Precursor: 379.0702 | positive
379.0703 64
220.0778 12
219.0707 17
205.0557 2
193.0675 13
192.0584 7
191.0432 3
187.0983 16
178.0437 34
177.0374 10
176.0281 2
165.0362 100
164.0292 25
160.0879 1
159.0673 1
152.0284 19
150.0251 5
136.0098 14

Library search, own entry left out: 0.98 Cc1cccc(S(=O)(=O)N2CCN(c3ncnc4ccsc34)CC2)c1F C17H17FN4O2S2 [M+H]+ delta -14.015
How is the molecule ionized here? [M+H]+
Which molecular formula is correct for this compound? C16H15FN4O2S2
Top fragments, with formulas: 192.0584 C9H10N3S+; 178.0437 C8H8N3S+
Deduced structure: O=S(=O)(c1ccc(F)cc1)N1CCN(c2ncnc3ccsc23)CC1
MS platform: Bruker timsTOF Pro 2
Which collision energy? 40 eV
Collision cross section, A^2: 182.4
